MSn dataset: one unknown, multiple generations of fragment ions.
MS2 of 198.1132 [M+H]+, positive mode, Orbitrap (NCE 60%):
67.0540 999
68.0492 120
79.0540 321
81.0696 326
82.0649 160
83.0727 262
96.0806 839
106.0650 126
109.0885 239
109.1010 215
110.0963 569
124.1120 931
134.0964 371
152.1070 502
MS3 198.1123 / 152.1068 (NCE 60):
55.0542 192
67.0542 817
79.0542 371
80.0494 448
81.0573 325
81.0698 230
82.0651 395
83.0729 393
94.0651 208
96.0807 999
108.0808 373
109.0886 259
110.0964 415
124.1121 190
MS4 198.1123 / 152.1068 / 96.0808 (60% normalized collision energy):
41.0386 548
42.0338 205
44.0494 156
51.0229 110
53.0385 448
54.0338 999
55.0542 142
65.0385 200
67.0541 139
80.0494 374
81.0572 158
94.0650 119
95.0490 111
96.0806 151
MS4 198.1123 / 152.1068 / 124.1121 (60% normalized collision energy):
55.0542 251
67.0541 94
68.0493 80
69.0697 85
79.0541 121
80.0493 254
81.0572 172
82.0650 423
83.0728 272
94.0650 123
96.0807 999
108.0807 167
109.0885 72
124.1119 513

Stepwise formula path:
C10H16NO3+, minus CH2O2 gives C9H14NO+, minus C3H4O gives C6H10N+
C10H16NO3+, minus CH2O2 gives C9H14NO+, minus CO gives C8H14N+
Q: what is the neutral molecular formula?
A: C10H15NO3
Q: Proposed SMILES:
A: O=C1CCCCC2(C(=O)O)CCCN12
